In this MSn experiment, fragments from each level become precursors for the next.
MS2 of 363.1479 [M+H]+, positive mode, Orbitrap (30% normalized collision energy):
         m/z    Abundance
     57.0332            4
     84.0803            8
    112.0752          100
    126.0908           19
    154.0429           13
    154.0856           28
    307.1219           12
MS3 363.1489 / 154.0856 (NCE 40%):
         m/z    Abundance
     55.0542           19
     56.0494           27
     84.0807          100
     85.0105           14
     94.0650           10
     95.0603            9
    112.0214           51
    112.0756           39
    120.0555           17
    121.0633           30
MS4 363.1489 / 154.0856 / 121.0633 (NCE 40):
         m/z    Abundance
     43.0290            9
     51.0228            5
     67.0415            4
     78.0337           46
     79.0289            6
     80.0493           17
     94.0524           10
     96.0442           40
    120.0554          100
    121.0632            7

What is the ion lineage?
C17H23N4O3S+, minus C9H11N3OS gives C8H12NO2+
1. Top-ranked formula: C17H22N4O3S
2. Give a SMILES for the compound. CCc1nnc(-c2cc(NC(=O)C3CCN(C(C)=O)CC3)c(C)s2)o1
3. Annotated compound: 1-ACETYL-N-[5-(5-ETHYL-1,3,4-OXADIAZOL-2-YL)-2-METHYLTHIOPHEN-3-YL]PIPERIDINE-4-CARBOXAMIDE
